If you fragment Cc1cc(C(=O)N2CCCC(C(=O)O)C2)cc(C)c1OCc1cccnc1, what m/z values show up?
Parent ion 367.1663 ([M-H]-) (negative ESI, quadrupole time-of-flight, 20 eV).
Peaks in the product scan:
m/z 177.0771 [10] <C10H11NO2->; 231.1254 [83] <C14H17NO2->; 275.1175 [18] <C18H15N2O->; 321.1468 [37]; 322.1436 [5] <C20H20NO3->; 323.1813 [12]; 367.1672 [100] <C21H23N2O4->
Ion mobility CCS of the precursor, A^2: 195.7
